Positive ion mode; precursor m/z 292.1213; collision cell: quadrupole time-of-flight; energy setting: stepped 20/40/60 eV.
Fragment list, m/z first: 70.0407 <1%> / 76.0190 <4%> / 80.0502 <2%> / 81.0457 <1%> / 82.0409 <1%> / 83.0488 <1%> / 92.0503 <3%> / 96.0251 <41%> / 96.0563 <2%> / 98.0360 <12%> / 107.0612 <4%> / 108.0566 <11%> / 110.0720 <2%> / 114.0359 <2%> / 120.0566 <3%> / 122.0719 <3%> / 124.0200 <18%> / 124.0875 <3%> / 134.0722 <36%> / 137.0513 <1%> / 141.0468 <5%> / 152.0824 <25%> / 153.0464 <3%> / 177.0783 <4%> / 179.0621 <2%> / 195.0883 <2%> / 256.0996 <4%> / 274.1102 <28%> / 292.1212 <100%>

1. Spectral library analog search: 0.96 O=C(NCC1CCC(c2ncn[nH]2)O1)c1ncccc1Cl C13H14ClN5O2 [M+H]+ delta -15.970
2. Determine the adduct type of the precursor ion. [M+H]+
3. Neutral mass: 291.1132
4. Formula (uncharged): C13H14FN5O2
5. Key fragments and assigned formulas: 274.1102 C13H13FN5O+; 152.0824 C7H10N3O+; 96.0251 C5H3FN+
6. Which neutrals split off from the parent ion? H2O (water) to 274.1102
7. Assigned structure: O=C(NCC1CCC(c2ncn[nH]2)O1)c1ncccc1F
